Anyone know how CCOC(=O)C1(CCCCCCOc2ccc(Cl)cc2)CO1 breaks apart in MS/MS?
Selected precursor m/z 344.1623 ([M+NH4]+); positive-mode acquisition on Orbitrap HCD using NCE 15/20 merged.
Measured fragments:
# medium (5-30%)
79.0540, 281.0944
# strong (30-100%)
107.0853, 125.0960, 135.0804, 153.0909, 167.0258, 199.1330
